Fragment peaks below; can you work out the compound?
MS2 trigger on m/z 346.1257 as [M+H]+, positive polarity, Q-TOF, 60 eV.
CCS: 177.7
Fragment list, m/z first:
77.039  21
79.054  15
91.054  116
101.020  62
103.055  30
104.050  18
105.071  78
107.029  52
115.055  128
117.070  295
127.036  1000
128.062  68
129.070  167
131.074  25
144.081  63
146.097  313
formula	C19H17F2NO3
smiles	O=C(Cc1cc(F)ccc1F)N1CCC(C(=O)O)(c2ccccc2)C1
name	1-[2-(2,5-difluorophenyl)acetyl]-3-phenylpyrrolidine-3-carboxylic acid
